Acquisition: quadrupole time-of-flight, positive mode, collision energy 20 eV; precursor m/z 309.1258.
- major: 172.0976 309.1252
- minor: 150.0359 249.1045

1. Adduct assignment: [M+H]+
2. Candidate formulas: C13H22F2N2S2 (-2.3 ppm), C15H17FN2O4 (+4.2 ppm), C15H18ClFN4 (-6.1 ppm), C12H21ClF4O2 (+6.2 ppm); 44 CHNOPSFCl formulas within 10 ppm
3. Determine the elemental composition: C15H17FN2O4
4. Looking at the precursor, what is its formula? C15H18FN2O4+
5. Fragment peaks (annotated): 249.1045 C13H14FN2O2+; 172.0976 C8H14NO3+
6. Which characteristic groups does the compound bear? ester, methoxy, tertiary amine, benzene ring, morpholine, aryl fluoride
7. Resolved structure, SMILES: COC(=O)C1CN(Cc2nc3ccc(F)cc3o2)CC(C)O1
8. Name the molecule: methyl (6R)-4-[(6-fluoro-1,3-benzoxazol-2-yl)methyl]-6-methylmorpholine-2-carboxylate
